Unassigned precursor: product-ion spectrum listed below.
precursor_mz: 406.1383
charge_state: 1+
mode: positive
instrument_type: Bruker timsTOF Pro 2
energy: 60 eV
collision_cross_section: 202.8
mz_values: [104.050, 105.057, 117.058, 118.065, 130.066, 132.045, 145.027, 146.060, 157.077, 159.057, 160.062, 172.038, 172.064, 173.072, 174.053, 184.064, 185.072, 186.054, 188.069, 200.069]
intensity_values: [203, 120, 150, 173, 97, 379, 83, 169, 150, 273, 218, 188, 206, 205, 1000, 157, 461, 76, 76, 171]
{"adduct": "[M+H]+", "formula": "C20H18F3N3O3", "smiles": "c12ccc(NC3CCN(c4ccc(C(F)(F)F)cc4)C3=O)cc1nc(COC)o2"}
